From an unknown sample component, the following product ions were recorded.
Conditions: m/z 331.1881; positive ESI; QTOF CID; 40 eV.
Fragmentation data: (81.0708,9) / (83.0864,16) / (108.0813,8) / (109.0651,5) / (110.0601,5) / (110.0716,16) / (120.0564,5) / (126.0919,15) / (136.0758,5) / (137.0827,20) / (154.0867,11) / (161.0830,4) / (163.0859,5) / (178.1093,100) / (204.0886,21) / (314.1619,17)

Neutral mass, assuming [M+H]+: 331.1881 - 1.0073 = 330.1808 Da.
10 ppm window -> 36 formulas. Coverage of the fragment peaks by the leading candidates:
C16H22N6O2 +1.2 ppm, 91%
C13H23FN6O3 -2.3 ppm, 81%
C11H23ClN10 +3.8 ppm, 75%
In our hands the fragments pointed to C16H22N6O2: +1.2 ppm, RDBE 9.
Fragment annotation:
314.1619 C16H20N5O2+, loss of ammonia (H3N)
204.0886 C9H10N5O+, loss of C7H13NO
178.1093 C8H12N5+, loss of C8H11NO2
110.0716 C5H8N3+, loss of C11H15N3O2
83.0864 C6H11+, loss of C10H12N6O2
Here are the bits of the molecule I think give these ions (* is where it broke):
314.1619 *C(=O)CC(CC(*)CC)C(=O)Nc1cn(C)nc1-c1cnn(C)c1
204.0886 *C(=O)Nc1cn(C)nc1-c1cnn(C)c1
178.1093 *Nc1cn(C)nc1-c1cnn(C)c1
ID: CCC1CC(C(=O)Nc2cn(C)nc2-c2cnn(C)c2)CC(=O)N1  FORMULA: C16H22N6O2
